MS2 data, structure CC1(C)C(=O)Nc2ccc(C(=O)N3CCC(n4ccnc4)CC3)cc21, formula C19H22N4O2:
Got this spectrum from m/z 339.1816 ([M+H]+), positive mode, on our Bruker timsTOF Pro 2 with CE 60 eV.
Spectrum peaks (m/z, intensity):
strong (>30%): 117.058 160.077 188.071
medium (5-30%): 105.070 115.055 131.073 132.081 145.053 173.048
